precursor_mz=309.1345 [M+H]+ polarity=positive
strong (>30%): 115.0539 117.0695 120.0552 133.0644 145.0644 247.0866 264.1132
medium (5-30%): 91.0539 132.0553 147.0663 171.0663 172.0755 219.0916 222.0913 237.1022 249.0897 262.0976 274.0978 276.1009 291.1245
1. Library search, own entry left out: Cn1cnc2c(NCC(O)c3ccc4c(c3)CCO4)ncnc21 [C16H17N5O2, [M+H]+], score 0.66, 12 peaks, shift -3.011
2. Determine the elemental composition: C17H16N4O2
3. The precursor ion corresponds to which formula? C17H17N4O2+
4. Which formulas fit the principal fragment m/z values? 291.1245 C17H15N4O+; 264.1132 C16H14N3O+; 262.0976 C16H12N3O+; 145.0644 C10H9O+; 133.0644 C9H9O+; 117.0695 C9H9+; 115.0539 C9H7+; 91.0539 C7H7+
5. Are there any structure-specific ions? 91.0539 = benzyl/tropylium
6. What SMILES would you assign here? OC(CNc1ncnc2ncccc12)c1ccc2c(c1)CCO2
7. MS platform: Orbitrap ID-X
8. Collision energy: NCE 60
